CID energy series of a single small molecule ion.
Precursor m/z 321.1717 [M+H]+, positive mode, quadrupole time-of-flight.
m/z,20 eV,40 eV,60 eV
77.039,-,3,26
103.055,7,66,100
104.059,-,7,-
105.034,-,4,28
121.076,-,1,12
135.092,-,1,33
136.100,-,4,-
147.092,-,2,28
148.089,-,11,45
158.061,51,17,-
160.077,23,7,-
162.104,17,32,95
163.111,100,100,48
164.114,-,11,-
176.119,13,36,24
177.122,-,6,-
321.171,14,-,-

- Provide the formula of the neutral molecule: C19H20N4O
- 2D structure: CCc1ncc2c(n1)CN(Cc1ncc(-c3ccccc3)o1)CC2
- Proper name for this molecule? 2-({2-ethyl-5H,6H,7H,8H-pyrido[3,4-d]pyrimidin-7-yl}methyl)-5-phenyl-1,3-oxazole
